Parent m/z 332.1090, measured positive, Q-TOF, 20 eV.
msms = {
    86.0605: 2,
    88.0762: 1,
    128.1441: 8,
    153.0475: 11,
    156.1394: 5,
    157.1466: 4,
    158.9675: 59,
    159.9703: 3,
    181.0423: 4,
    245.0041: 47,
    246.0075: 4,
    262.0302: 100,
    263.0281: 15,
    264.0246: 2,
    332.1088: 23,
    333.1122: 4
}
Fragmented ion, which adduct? [M+H]+. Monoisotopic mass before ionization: 331.1009. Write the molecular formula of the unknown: C15H22ClNO3S. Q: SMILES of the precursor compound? CC(C)C(C)NC(=O)C(C)(C)S(=O)(=O)c1ccc(Cl)cc1.
